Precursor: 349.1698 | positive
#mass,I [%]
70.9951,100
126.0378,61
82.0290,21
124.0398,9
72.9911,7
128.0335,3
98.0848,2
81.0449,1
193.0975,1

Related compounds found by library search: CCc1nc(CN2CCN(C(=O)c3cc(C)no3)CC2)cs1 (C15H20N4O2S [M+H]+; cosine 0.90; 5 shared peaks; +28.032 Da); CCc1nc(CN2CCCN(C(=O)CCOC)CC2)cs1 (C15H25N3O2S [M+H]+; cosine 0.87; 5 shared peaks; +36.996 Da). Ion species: [M+H]+. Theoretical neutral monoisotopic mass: 348.1620. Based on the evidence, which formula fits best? C17H24N4O2S. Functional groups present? amide; tertiary amine; thiazole. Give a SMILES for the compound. CCc1nc(CN2CCCN(C(=O)c3c(C)noc3C)CC2)cs1. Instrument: Bruker timsTOF Pro 2. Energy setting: 60 eV. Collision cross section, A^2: 178.5.
